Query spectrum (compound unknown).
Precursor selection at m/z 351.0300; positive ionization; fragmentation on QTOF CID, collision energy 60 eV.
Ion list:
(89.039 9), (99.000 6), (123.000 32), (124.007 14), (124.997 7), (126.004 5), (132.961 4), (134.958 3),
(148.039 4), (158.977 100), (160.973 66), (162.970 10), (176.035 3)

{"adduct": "[M+H]+", "formula": "C16H12Cl2N2O3", "smiles": "O=C1COc2ccc(C(=O)NCc3ccc(Cl)cc3Cl)cc2N1", "name": "N-[(2,4-dichlorophenyl)methyl]-3-oxo-3,4-dihydro-2H-1,4-benzoxazine-6-carboxamide"}
